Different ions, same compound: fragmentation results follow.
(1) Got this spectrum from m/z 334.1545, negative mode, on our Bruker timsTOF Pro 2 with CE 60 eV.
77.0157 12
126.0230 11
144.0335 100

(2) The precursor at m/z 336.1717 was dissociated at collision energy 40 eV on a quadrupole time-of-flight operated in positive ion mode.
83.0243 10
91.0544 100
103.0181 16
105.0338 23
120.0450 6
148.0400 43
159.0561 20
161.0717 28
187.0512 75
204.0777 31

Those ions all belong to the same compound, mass 335.1618 from 334.1545 as [M-H]-, 335.1644 from 336.1717 as [M+H]+.
{"formula": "C20H21N3O2", "fragments": "from the [M+H]+ precursor, 204.0777 C10H10N3O2+, 187.0512 C10H7N2O2+, 161.0717 C9H9N2O+, 105.0338 C7H5O+, 91.0544 C7H7+", "smiles": "o1nc(C)nc1-c1ccc(C(=O)NC(C)CCc2ccccc2)cc1"}
